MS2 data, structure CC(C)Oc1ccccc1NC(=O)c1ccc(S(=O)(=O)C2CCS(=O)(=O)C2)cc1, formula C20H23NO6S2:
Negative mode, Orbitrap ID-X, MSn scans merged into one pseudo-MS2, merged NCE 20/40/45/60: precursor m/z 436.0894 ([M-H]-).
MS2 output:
|peak_mz|Relative|Annotation|
|-----|-----|-----|
|274.0165|0.199|C13H8NO4S-|
|210.0551|0.293|C13H8NO2-|
|184.0759|0.101|C12H10NO-|
|166.0655|0.050|C12H8N-|
|141.0010|0.030|C6H5O2S-|
|134.0242|1.000|C7H4NO2-|
|119.0168|0.208|C4H7O2S-|
|118.0295|0.099|C7H4NO-|
|107.0373|0.034|C6H5NO-|
|64.9700|0.036|HO2S-|
|63.9621|0.269|O2S-|
|41.9982|0.252|CNO-|
